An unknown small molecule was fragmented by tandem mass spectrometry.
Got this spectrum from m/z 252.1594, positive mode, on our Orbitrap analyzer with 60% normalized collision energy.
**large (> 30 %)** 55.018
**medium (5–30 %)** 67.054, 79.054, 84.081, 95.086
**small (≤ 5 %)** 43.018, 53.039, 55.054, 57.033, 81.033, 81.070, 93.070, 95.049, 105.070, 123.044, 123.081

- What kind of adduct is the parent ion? [M+H]+
- MolecularFormula: C14H21NO3
- Report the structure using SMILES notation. O=C(NC1(C(=O)O)CCCC1)C1CC12CCCC2
